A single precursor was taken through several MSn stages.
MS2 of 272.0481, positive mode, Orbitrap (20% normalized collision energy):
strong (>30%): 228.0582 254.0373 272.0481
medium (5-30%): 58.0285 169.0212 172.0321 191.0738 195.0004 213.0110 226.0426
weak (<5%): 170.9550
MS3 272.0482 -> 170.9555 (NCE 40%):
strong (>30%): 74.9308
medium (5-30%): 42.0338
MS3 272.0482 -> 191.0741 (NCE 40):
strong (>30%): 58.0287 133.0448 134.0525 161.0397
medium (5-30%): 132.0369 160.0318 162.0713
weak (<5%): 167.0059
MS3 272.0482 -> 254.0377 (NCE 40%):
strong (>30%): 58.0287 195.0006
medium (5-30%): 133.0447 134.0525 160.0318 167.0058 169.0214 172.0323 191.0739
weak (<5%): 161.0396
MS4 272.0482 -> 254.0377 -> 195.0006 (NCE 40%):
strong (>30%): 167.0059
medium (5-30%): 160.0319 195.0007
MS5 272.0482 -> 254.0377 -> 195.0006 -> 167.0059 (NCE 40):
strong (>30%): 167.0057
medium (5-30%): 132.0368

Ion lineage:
C12H12ClFNO3+ -(CH2ClO2)-> C11H10FNO+
C12H12ClFNO3+ -(H2O)-> C12H10ClFNO2+ -(C2H5NO)-> C10H5ClFO+ -(CO)-> C9H5ClF+
By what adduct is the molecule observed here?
[M+H]+
Which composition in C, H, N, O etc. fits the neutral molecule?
C12H11ClFNO3
SMILES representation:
CN1C(=O)CC(C(=O)O)C1c1ccc(Cl)c(F)c1
Compound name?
2-(4-chloro-3-fluorophenyl)-1-methyl-5-oxopyrrolidine-3-carboxylic acid
